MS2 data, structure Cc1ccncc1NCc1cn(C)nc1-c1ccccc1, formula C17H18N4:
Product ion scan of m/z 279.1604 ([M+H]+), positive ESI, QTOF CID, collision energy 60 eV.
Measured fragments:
# large (>30%)
77.0385 [C6H5+], 103.0546, 109.0765 [C6H9N2+], 115.0547, 127.0547, 130.0656, 155.0611 [C10H7N2+]
# medium (5-30%)
129.0582, 140.0499 [C10H6N+], 143.0733
